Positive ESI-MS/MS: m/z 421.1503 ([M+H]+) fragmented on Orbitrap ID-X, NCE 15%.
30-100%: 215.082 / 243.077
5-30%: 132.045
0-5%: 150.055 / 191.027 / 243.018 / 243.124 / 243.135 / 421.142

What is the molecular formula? C22H20N4O5
Looking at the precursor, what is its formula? C22H21N4O5+
functional_groups: methoxy; benzene ring; pyrimidine
Structure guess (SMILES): COc1ccc(OC)c(-c2noc(Cn3c(=O)n(C4CC4)c(=O)c4ccccc43)n2)c1
